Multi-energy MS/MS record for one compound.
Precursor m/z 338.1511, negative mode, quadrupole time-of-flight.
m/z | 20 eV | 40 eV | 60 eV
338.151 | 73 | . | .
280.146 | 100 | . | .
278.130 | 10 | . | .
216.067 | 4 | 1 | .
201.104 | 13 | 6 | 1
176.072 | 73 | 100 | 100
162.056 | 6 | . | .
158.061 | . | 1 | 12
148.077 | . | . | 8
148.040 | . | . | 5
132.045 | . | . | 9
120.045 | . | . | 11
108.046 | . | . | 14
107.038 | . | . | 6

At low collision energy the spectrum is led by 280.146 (C17H18N3O-); at high energy, 176.072 (C10H10NO2-) takes over.
1. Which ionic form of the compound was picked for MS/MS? [M-H]-
2. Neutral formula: C19H21N3O3
3. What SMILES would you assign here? CC(NC(=O)COc1cccc(N2CCCC2=O)c1)c1cccnc1
